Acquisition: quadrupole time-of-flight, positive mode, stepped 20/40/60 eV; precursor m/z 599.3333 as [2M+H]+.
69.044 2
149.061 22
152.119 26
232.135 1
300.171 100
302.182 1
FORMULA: C17H21N3O2
GROUPS: amide; phenol; benzene ring; piperidine; imidazole
SMILES: CCc1ccc(C(=O)N2CCC(n3ccnc3)CC2)c(O)c1
